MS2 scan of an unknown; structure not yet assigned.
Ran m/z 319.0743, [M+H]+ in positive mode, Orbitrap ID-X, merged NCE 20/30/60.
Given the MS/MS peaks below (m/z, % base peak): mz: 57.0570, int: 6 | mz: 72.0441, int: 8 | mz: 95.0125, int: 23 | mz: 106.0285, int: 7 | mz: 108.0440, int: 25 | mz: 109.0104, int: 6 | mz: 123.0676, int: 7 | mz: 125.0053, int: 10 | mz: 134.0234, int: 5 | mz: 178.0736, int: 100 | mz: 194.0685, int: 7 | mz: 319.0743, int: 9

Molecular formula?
C15H14N2O4S
Canonical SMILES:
O=S(=O)(c1ccccc1)c1nc(-c2ccco2)oc1N(C)C
